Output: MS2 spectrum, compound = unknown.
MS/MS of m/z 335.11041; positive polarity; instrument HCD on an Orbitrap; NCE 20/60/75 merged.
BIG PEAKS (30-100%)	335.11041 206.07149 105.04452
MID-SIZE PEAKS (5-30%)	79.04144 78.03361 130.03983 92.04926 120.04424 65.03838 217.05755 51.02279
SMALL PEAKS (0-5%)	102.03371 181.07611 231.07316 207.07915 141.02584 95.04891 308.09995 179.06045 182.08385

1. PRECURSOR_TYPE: [M+H]+
2. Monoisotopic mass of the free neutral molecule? 334.1030
3. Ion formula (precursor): C19H13F2N4+
4. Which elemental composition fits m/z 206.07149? C13H8N3+
5. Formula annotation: C19H12F2N4
6. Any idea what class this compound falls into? Organoheterocyclic compounds > Diazines > Pyrimidines and pyrimidine derivatives
7. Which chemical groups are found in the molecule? aniline nitrogen, benzene ring, pyridine, pyrimidine, aryl fluoride
8. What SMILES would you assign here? Fc1cc(Nc2nc(-c3ccncc3)nc3ccccc23)ccc1F
